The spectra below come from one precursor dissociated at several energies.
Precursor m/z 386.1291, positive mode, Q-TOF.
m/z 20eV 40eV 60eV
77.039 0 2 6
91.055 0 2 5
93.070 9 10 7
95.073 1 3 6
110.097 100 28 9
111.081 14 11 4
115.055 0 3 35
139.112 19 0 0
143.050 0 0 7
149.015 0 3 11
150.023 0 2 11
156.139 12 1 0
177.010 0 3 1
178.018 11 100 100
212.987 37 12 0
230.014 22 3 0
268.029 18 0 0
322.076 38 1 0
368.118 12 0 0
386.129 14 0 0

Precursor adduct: [M+H]+. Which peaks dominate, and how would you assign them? 368.118 C19H24Cl2NO2+; 322.076 C17H18Cl2NO+; 268.029 C13H12Cl2NO+; 230.014 C10H10Cl2NO+; 212.987 C10H7Cl2O+; 156.139 C9H18NO+; 150.023 C9H7Cl+; 149.015 C9H6Cl+. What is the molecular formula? C19H25Cl2NO3. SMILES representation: CCOC1CC(O)(CNC(=O)C2CC2c2cccc(Cl)c2Cl)C1(C)C.
